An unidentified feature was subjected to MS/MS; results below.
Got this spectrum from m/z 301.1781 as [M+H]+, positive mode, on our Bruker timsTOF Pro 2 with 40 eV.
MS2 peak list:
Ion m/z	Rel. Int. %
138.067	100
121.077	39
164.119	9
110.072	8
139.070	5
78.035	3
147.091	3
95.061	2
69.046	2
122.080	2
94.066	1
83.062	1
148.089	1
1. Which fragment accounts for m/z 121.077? C7H9N2+
2. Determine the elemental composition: C15H20N6O
3. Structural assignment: Cc1cc(NC(=O)N2CCN(c3ccccn3)CC2)nn1C
4. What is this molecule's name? N-(1,5-dimethyl-1H-pyrazol-3-yl)-4-(pyridin-2-yl)piperazine-1-carboxamide
